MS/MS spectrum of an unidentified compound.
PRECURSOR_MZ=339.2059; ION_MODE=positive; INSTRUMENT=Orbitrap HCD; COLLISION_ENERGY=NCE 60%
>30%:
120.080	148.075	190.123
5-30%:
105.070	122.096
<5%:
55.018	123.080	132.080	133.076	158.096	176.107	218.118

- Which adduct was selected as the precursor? [M+H]+
- Predicted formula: C21H26N2O2
- Functional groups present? amide; benzene ring
- In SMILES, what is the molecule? Cc1ccc(NC(=O)CCCC(=O)Nc2ccc(C)c(C)c2)cc1C
